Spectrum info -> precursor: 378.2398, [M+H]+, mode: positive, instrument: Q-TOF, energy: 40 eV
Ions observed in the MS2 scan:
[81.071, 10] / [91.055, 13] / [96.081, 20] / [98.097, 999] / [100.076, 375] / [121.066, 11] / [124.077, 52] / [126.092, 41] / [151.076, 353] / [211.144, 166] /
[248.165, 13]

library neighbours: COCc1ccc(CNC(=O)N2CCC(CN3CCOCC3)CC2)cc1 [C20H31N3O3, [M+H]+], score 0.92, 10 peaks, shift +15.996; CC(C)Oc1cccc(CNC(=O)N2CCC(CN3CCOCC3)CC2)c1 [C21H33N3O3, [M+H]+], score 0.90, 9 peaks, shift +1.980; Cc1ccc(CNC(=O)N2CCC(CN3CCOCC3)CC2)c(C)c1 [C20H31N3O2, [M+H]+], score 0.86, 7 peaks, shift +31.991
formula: C20H31N3O4
fragments: 211.144 C11H19N2O2+, 151.076 C9H11O2+, 126.092 C7H12NO+, 124.077 C7H10NO+, 100.076 C5H10NO+, 98.097 C6H12N+
diagnostic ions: 100.076 = methylene-morpholinium
groups: methoxy, tertiary amine, urea, benzene ring, piperidine, morpholine
smiles: COc1cc(CNC(=O)N2CCC(CN3CCOCC3)CC2)cc(OC)c1
name: N-[(3,5-dimethoxyphenyl)methyl]-4-[(morpholin-4-yl)methyl]piperidine-1-carboxamide
